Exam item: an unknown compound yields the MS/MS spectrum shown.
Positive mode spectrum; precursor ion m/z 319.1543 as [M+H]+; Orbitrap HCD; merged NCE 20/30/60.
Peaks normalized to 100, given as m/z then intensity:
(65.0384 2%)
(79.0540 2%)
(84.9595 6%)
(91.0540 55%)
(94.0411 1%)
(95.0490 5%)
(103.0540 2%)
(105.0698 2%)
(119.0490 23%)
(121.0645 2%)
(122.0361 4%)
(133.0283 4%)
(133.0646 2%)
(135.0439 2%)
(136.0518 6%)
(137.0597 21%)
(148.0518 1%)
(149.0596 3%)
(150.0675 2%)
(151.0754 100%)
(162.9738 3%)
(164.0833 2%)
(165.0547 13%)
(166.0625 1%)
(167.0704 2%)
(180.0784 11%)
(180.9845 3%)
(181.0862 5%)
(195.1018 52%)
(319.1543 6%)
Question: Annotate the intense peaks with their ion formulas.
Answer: 195.1018 C11H15O3+, 151.0754 C9H11O2+, 91.0540 C7H7+
Question: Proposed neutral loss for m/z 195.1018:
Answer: C7H8O2
Question: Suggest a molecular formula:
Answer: C18H22O5
Question: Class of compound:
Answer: Stilbenes
Question: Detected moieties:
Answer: phenol; methoxy; benzene ring
Question: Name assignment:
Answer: Erianin
Question: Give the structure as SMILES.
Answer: COc1ccc(CCc2cc(OC)c(OC)c(OC)c2)cc1O
